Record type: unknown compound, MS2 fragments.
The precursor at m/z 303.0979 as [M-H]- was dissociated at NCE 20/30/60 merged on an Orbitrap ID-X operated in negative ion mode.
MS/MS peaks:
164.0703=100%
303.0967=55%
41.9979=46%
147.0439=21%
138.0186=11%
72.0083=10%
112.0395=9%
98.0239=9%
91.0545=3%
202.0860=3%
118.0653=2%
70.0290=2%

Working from [M-H]-: M = 303.0979 + 1.0073 = 304.1052 Da.
The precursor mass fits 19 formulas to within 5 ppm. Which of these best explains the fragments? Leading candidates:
C10H17ClN6O3 +0.4 ppm, 100%
C9H17N6O4P +0.9 ppm, 100%
C13H18F2N2O2S -1.7 ppm, 100%
C15H16N2O5 -2.5 ppm, 100%
C7H18ClFN6O4 -3.4 ppm, 85%
Fragment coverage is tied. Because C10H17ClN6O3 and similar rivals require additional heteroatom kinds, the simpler C15H16N2O5 is chosen (-2.5 ppm; RDBE 9).
Going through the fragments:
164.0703 C9H10NO2-, loss of C6H5NO3
147.0439 C9H7O2-, loss of C6H8N2O3
138.0186 C6H4NO3-, loss of C9H11NO2
72.0083 C2H2NO2-, loss of C13H13NO3
41.9979 CNO-, loss of C14H15NO4; cyanate
Fragment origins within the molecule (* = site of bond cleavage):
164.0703 *NC(Cc1ccccc1)C(=O)O
147.0439 *C(Cc1ccccc1)C(=O)O
138.0186 *C(=O)CCc1cc(=O)[nH]o1
72.0083 *NC(*)C(=O)O
In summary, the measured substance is C(Cc1cc(=O)[nH]o1)C(=O)NC(Cc1ccccc1)C(=O)O, of composition C15H16N2O5.
